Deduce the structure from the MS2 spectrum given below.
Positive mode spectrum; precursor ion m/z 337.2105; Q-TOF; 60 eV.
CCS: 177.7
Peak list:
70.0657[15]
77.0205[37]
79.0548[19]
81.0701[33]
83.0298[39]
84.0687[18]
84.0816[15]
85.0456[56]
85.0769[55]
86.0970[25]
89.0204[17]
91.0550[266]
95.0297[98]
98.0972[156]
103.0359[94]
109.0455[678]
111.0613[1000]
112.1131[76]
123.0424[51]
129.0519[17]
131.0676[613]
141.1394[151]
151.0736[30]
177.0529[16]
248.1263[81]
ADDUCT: [M+H]+
FRAGMENTS: 141.1394 C8H17N2+; 131.0676 C7H9F2+; 98.0972 C6H12N+
FORMULA: C16H27F3N2O2
NAME: 2-methyl-1-{4-[2-(trifluoromethyl)cyclohexanecarbonyl]piperazin-1-yl}propan-2-ol
SMILES: CC(C)(O)CN1CCN(C(=O)C2CCCCC2C(F)(F)F)CC1
